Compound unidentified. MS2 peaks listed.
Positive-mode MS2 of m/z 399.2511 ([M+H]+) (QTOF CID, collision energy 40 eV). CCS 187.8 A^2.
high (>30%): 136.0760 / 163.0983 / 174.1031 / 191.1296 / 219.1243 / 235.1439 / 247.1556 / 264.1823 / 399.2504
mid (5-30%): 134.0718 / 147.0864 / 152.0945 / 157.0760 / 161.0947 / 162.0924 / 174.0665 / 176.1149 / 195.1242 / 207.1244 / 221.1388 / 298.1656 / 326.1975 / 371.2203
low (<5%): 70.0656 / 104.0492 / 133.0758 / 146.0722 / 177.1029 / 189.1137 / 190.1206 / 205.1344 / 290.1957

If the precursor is [M+H]+, then M = 399.2511 - 1.0073 = 398.2438 Da.
54 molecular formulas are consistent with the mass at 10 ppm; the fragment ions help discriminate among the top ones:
C21H30N6O2 +2.0 ppm, 99%
C16H31ClN10 +4.2 ppm, 96%
C20H34N2O6 +5.4 ppm, 95%
Formula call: C21H30N6O2 | +2.0 ppm | RDBE 10
Working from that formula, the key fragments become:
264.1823 C13H22N5O+, loss of C8H9NO
247.1556 C13H19N4O+, loss of C8H12N2O
219.1243 C11H15N4O+, loss of C10H16N2O
174.1031 C10H12N3+, loss of C11H19N3O2
163.0983 C8H11N4+, loss of C13H20N2O2
Give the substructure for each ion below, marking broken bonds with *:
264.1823 *NC1CCN(c2nc(C(=O)N(C)C)nc(C)c2C)C1
247.1556 *C1CCN(c2nc(C(=O)N(C)C)nc(C)c2C)C1
174.1031 *c1nc(C)c(C)c(N2CCC(*)C2)n1
Confirmed: COc1cc(C(C)NC2CCN(c3nc(C(=O)N(C)C)nc(C)c3C)C2)ccn1 (C21H30N6O2).
